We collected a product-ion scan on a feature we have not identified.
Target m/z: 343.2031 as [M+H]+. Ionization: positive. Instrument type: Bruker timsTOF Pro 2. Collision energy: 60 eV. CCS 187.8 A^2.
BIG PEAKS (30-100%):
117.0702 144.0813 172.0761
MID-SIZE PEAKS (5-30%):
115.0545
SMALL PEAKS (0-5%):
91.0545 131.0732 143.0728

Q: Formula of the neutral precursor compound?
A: C20H26N2O3
Q: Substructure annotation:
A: amide, benzene ring, indole, morpholine
Q: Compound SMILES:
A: Cc1ccc2[nH]c(C(=O)N3CC(C)OC4(CCOCC4)C3)cc2c1C
